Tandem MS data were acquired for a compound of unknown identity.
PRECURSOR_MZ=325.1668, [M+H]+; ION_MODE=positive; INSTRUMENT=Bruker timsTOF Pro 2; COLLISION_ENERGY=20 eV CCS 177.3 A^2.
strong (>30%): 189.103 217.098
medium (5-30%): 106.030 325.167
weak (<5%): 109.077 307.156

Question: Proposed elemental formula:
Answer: C18H20N4O2
Question: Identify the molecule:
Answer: N-(3-methylpyridin-2-yl)-1-(pyridine-3-carbonyl)piperidine-2-carboxamide
Question: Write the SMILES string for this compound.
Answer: Cc1cccnc1NC(=O)C1CCCCN1C(=O)c1cccnc1
